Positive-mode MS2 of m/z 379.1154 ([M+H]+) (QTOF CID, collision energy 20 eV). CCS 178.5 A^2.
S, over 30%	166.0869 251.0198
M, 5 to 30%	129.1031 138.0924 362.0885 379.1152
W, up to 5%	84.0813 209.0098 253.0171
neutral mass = 378.1070
precursor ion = C15H19ClF3N4O2+
fragments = 362.0885 C15H16ClF3N3O2+; 251.0198 C9H7ClF3N2O+; 166.0869 C9H12NO2+; 129.1031 C6H13N2O+
neutral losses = H3N (ammonia) to 362.0885
diagnostic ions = 84.0813 = tetrahydropyridinium (piperidine type)
formula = C15H18ClF3N4O2
rdbe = 7
groups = amide, aniline nitrogen, pyridine, piperidine, trifluoromethyl, aryl chloride
smiles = NC(=O)C1CCCCN1C(=O)CCNc1ncc(C(F)(F)F)cc1Cl
name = 1-(3-{[3-chloro-5-(trifluoromethyl)pyridin-2-yl]amino}propanoyl)piperidine-2-carboxamide
